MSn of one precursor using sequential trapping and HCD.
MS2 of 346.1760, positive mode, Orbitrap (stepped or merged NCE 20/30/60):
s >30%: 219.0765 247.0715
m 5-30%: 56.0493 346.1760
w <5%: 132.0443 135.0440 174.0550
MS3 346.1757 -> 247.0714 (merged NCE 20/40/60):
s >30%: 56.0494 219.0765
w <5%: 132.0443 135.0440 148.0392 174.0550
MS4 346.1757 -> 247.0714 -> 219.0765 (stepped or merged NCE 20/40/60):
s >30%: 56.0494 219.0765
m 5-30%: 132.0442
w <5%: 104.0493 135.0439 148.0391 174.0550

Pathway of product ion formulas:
C18H24N3O4+ -(C6H13N)-> C12H11N2O4+ -(CO)-> C11H11N2O3+
ADDUCT	[M+H]+
FORMULA	C18H23N3O4
SMILES	CC1CCN(C(=O)CN2CCN(c3ccc4c(c3)OCO4)C2=O)CC1
